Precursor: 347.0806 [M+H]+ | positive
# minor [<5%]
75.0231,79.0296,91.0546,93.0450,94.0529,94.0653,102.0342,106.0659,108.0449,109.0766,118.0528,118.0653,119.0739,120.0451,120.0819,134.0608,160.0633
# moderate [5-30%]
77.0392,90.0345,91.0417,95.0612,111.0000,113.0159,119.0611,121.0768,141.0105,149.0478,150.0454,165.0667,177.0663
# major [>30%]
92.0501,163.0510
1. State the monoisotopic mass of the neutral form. 346.0720
2. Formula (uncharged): C17H15ClN2O4
3. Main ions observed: 163.0510 C8H7N2O2+, 119.0611 C7H7N2+, 111.0000 C6H4Cl+, 92.0501 C6H6N+, 77.0392 C6H5+
4. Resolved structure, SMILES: Cn1c(=O)oc2cc(NC(=O)CCOc3ccccc3Cl)ccc21
5. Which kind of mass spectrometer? Bruker timsTOF Pro 2
6. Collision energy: 60 eV
